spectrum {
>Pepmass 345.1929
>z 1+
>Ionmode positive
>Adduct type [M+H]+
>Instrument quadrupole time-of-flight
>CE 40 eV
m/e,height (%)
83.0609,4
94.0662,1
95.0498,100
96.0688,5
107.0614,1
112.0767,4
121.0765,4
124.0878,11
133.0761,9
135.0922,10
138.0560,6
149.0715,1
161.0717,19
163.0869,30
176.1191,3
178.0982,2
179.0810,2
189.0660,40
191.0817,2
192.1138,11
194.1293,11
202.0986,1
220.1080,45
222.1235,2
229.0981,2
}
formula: C18H24N4O3
smiles: Cc1occc1CN(C)C(=O)C1CCC(=O)N(C)C1c1nccn1C
